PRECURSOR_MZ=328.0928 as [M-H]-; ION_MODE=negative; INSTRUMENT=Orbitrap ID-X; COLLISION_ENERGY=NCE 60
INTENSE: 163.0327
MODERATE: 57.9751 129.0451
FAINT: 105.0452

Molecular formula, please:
C17H16FN3OS
What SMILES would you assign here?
Cc1cc(C)c(C#N)c(SCCC(=O)Nc2ccc(F)cc2)n1
